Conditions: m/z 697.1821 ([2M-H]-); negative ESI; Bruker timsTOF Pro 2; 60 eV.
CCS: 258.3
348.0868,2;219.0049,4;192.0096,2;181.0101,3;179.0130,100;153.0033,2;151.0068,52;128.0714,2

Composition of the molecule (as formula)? C15H16ClN5O3
Formula, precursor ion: C30H31Cl2N10O6-
Translate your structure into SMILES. O=C(O)C1CCCCN1C(=O)Cn1nnc(-c2ccc(Cl)cc2)n1
